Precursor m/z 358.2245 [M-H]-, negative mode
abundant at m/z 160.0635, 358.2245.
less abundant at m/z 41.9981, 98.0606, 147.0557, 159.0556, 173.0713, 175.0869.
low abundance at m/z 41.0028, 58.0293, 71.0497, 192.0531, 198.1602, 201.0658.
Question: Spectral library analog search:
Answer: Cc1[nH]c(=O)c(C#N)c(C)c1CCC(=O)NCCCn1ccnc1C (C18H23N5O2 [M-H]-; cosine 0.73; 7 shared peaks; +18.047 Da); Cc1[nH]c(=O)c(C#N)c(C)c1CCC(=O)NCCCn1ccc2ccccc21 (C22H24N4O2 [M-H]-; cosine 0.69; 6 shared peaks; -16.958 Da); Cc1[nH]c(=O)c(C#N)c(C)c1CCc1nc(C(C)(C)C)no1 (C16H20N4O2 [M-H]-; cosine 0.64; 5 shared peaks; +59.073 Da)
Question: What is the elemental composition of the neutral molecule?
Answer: C19H29N5O2
Question: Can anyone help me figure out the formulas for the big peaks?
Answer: 175.0869 C10H11N2O-, 173.0713 C10H9N2O-, 159.0556 C9H7N2O-, 147.0557 C8H7N2O-, 98.0606 C5H8NO-, 41.9981 CNO-
Question: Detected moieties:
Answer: amide, tertiary amine, nitrile, pyridine, piperazine
Question: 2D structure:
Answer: Cc1[nH]c(=O)c(C#N)c(C)c1CCC(=O)NCC(C)N1CCN(C)CC1
Question: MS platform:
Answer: Orbitrap ID-X
Question: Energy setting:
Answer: NCE 20/45/60 merged
